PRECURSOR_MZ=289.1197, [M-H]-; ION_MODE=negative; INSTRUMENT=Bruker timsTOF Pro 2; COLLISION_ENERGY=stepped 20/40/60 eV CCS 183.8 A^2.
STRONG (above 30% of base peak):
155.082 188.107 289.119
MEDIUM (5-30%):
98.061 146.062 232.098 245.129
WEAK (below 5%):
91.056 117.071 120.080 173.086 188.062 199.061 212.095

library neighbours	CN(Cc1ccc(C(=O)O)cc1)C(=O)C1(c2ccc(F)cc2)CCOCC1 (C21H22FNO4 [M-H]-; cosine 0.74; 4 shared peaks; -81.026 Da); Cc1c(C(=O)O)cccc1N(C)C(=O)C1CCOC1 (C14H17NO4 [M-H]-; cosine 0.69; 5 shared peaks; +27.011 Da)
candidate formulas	C15H18N2O4 (+1.1 ppm), C13H23O5P (-4.6 ppm), C9H19N6O3P (+4.7 ppm), C13H17F3N2O2 (+9.5 ppm); 28 CHNOPSFCl formulas within 10 ppm
formula	C15H18N2O4
smiles	CNC(=O)C1(C(=O)N(C)Cc2ccc(C(=O)O)cc2)CC1
name	4-({N-methyl-1-[1-(methylcarbamoyl)cyclopropyl]formamido}methyl)benzoic acid
